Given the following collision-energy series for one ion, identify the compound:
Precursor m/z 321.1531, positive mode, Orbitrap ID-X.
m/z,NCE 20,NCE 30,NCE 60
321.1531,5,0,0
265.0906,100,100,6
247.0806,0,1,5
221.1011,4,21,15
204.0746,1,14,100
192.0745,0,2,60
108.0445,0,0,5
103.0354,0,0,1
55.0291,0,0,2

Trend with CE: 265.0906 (C9H12F3N4O2+) dominant early, 204.0746 (C8H9F3N3+) dominant late.
{"adduct": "[M+H]+", "fragments": "265.0906 C9H12F3N4O2+, 221.1011 C8H12F3N4+, 204.0746 C8H9F3N3+, 192.0745 C7H9F3N3+", "formula": "C13H19F3N4O2", "smiles": "n1nc(CNC(=O)OC(C)(C)C)n2c1CCC(C(F)(F)F)C2"}
